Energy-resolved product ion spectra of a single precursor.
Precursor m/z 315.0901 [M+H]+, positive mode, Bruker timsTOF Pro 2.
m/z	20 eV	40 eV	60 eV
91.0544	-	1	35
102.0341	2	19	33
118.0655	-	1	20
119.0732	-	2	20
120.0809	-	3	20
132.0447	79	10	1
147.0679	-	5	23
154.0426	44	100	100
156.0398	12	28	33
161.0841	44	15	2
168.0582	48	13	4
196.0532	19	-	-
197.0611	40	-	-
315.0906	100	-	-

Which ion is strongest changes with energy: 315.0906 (C17H16ClN2O2+) at the low end, 154.0426 (C8H9ClN+) at the high end.
Q: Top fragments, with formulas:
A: 196.0532 C10H11ClNO+; 168.0582 C9H11ClN+; 154.0426 C8H9ClN+; 132.0447 C8H6NO+; 120.0809 C8H10N+; 119.0732 C8H9N+; 118.0655 C8H8N+; 102.0341 C7H4N+
Q: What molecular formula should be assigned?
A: C17H15ClN2O2
Q: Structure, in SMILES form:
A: Cc1cc(Cl)cc(C)c1NC(=O)COc1ccc(C#N)cc1
